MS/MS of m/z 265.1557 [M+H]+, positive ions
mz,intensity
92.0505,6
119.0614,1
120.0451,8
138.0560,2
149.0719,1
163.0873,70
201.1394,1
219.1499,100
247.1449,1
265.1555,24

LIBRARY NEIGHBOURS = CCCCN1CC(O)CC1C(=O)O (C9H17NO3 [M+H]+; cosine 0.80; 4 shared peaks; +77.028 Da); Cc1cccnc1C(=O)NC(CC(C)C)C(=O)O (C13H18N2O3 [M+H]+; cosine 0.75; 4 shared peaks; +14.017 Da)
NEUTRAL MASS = 264.1474
CANDIDATE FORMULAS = C14H20N2O3 (+3.9 ppm), C12H17FN6 (-5.5 ppm), C8H21N6O2P (+7.8 ppm); 13 CHNOPSFCl formulas within 10 ppm
FORMULA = C14H20N2O3
SMILES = Cc1cccc(C(=O)NC(CC(C)(C)C)C(=O)O)n1
INSTRUMENT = Bruker timsTOF Pro 2
COLLISION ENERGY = 20 eV
CCS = 167.9
